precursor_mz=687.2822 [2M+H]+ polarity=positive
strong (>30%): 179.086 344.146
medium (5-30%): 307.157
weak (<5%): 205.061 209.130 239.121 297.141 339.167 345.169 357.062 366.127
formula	C15H22FN3O3S
precursor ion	C30H45F2N6O6S2+
smiles	Cc1ccc(CNC(=O)N2CCCN(S(C)(=O)=O)CC2)cc1F
instrument	Bruker timsTOF Pro 2
collision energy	40 eV
ccs	245.3
